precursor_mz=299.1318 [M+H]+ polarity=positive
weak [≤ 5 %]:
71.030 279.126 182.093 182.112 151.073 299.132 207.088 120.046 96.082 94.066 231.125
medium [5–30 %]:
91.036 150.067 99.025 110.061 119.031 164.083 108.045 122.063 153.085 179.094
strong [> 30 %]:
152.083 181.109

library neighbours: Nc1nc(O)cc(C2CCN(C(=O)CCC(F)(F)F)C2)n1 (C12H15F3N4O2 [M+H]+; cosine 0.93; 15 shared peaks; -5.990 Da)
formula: C13H16F2N4O2
fragments: 279.126 C13H16FN4O2+, 119.031 C5H5F2O+, 91.036 C4H5F2+, 71.030 C4H4F+
rdbe: 7
groups: amide; pyrrolidine; pyrimidine
smiles: Nc1nc(O)cc(C2CCN(C(=O)C3CC(F)(F)C3)C2)n1
name: 2-amino-6-[1-(3,3-difluorocyclobutanecarbonyl)pyrrolidin-3-yl]pyrimidin-4-ol
instrument: Bruker timsTOF Pro 2
collision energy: 40 eV
ccs: 160.8
